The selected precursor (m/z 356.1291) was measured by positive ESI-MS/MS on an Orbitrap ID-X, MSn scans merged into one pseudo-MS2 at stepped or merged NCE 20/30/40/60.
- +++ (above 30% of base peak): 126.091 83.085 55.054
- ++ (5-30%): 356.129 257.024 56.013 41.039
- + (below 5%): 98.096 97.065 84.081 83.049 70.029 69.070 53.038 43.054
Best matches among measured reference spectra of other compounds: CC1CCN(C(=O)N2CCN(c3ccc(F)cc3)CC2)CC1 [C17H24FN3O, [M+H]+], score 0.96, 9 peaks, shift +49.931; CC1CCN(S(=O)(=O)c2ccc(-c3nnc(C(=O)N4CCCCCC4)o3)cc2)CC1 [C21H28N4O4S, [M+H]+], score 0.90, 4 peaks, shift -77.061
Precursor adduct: [M+H]+
Which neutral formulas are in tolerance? C17H23Cl2N3O (0.0 ppm), C20H18FNO4 (-0.5 ppm), C9H20F3N3O8 (+4.4 ppm); 43 CHNOPSFCl formulas within 5 ppm
Candidate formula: C17H23Cl2N3O
Peak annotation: 126.091 C7H12NO+; 83.085 C6H11+; 55.054 C4H7+
Detected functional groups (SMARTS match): aniline nitrogen; urea; benzene ring; piperidine; piperazine; aryl chloride
What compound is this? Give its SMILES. N1(C(=O)N2CCN(c3cc(Cl)ccc3Cl)CC2)CCC(C)CC1
